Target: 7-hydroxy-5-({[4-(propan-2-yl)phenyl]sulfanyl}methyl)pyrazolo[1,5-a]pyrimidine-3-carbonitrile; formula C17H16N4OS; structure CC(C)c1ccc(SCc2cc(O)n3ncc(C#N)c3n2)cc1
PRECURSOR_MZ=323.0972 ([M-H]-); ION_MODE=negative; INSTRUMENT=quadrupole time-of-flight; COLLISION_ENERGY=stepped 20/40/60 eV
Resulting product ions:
323.0973 100 C17H15N4OS-
172.0395 89 C8H4N4O-
171.0316 13 C8H3N4O-
90.0102 10
117.0211 10
143.0365 9 C7H3N4-
116.0255 6 C6H2N3-
144.0205 6 C7H2N3O-
144.0441 5
133.0156 4
Collision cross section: 177.7
